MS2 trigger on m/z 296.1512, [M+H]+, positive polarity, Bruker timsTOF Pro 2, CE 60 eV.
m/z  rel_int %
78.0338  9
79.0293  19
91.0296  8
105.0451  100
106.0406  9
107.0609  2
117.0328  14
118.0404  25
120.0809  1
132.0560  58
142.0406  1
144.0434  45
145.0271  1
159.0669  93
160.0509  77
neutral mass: 295.1433
formula: C16H17N5O
fragments: 160.0509 C8H6N3O+, 159.0669 C8H7N4+, 144.0434 C9H6NO+, 132.0560 C7H6N3+, 118.0404 C6H4N3+
groups: amide; aniline nitrogen; benzene ring; pyrazole; pyrimidine
smiles: Cc1nn2cccnc2c1C(=O)NCCNc1ccccc1
